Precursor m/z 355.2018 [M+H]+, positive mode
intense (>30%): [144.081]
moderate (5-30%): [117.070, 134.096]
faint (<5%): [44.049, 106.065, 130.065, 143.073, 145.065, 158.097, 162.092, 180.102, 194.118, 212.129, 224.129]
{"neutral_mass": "354.1943", "formula": "C21H26N2O3", "fragments": "212.129 C11H18NO3+, 144.081 C10H10N+, 143.073 C10H9N+, 134.096 C9H12N+, 117.070 C9H9+", "np_class": "Alkaloids; Tryptophan alkaloids; Yohimbine-like alkaloids", "groups": "ester; alcohol; methoxy; tertiary amine; benzene ring; indole; piperidine", "smiles": "COC(=O)C1C(O)CCC2CN3CCc4c([nH]c5ccccc45)C3CC21", "main_family": "Apocynaceae", "instrument": "Orbitrap ID-X", "collision_energy": "60% (normalized)"}
